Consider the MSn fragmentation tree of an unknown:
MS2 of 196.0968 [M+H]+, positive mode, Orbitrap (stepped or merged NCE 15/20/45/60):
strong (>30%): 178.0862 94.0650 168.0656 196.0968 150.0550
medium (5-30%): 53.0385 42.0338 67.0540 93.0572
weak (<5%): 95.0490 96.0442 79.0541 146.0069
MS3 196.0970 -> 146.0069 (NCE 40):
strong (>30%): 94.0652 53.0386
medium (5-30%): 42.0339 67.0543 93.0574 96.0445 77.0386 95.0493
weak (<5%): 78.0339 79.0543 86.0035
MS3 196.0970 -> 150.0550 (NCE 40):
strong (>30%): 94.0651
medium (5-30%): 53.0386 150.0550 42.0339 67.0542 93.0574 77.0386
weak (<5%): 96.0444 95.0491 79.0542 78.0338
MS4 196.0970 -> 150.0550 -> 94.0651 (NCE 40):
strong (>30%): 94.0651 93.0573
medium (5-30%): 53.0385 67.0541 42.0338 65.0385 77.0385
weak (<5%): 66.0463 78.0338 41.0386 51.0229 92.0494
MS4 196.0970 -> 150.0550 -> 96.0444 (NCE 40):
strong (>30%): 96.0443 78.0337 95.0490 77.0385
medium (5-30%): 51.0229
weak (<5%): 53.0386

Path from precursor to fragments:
C10H14NO3+ -(C2H6O)-> C8H8NO2+ -(C2O2)-> C6H8N+
C10H14NO3+ -(C2H6O)-> C8H8NO2+ -(C3H2O)-> C5H6NO+
- What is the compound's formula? C10H13NO3
- Deduced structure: CCn1c(C)cc(C)c(C(=O)O)c1=O
